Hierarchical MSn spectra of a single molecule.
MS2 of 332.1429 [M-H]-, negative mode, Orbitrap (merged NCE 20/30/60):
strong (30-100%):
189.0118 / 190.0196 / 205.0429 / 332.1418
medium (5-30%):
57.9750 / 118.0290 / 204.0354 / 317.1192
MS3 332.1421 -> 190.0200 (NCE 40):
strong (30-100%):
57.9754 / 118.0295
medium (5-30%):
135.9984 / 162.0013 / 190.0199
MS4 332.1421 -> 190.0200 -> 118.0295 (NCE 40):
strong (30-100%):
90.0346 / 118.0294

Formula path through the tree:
C17H22N3O2S- -(C8H16NO)-> C9H6N2OS-
Question: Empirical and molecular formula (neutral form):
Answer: C17H23N3O2S
Question: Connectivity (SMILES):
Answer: COc1ccc(-c2cnc(SCCNC(=O)C(C)(C)C)[nH]2)cc1
